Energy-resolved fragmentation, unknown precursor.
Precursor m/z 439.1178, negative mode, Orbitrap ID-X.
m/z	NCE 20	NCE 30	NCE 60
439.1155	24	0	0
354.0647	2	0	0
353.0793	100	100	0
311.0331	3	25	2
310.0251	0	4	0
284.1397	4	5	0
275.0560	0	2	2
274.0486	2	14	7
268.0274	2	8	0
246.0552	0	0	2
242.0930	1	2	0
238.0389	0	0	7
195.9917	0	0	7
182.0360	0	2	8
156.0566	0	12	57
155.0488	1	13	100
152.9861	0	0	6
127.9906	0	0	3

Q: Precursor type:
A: [M-H]-
Q: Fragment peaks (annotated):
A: 311.0331 C15H8ClN4O2-, 156.0566 C9H6N3-
Q: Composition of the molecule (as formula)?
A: C22H21ClN4O4
Q: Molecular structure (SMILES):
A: CC(C)Oc1ncc(-c2nc(-c3cccc4c3ccn4CCCC(=O)O)no2)cc1Cl
